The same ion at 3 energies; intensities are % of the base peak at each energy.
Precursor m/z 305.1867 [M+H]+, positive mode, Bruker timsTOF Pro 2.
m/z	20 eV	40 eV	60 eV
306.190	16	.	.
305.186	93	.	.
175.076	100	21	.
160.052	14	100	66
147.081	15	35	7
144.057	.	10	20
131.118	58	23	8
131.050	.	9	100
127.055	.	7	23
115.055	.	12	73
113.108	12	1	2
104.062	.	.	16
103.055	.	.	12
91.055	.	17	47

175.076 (C11H11O2+) is most intense at low collision energy but is overtaken by 131.050 (C9H7O+) at high collision energy.
Annotate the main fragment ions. 175.076 C11H11O2+; 160.052 C10H8O2+; 147.081 C10H11O+; 144.057 C10H8O+; 131.118 C6H15N2O+; 131.050 C9H7O+; 127.055 C10H7+; 115.055 C9H7+
Best-fit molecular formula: C17H24N2O3
Name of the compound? 2-{4-[2-(2-methoxyphenyl)cyclopropanecarbonyl]piperazin-1-yl}ethan-1-ol
Canonical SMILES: COc1ccccc1C1CC1C(=O)N1CCN(CCO)CC1
